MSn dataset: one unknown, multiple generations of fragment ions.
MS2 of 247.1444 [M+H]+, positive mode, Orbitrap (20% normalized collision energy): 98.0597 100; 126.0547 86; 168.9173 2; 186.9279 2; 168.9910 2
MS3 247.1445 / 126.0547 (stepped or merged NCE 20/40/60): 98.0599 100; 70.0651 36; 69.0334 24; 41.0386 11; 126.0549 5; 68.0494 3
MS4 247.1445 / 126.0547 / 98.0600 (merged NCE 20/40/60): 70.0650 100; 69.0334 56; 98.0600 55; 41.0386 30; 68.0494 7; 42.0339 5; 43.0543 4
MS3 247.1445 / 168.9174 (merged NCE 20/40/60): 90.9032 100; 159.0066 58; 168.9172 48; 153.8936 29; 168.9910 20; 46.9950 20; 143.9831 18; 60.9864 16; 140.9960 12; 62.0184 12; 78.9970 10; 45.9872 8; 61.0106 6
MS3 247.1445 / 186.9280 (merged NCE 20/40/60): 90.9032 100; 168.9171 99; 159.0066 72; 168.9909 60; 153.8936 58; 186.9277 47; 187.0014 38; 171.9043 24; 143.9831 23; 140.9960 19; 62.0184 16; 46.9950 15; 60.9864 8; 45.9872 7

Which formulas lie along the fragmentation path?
C14H19N2O2+, minus C8H11N gives C6H8NO2+, minus CO gives C5H8NO+
formula	C14H18N2O2
name	Nefiracetam
smiles	c1(NC(=O)CN2CCCC2=O)c(C)cccc1C
